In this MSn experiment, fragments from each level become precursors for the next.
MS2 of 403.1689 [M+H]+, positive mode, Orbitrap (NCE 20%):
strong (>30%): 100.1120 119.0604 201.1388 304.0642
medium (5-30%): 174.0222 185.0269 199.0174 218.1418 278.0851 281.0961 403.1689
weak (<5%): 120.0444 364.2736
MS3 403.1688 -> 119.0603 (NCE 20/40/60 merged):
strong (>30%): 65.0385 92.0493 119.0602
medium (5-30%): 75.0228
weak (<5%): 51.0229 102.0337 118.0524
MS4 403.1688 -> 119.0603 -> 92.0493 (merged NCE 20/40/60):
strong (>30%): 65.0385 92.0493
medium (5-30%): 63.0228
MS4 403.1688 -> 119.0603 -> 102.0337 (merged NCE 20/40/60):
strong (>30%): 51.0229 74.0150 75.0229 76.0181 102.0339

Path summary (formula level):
C21H27N2O4S+ -(C14H20O4S)-> C7H7N2+ -(CHN)-> C6H6N+
C21H27N2O4S+ -(C14H20O4S)-> C7H7N2+ -(H3N)-> C7H4N+
Formula: C21H26N2O4S
Smiles: CCOc1ccc(S(=O)(=O)Nc2ccccc2C(=O)NC2CCCCC2)cc1
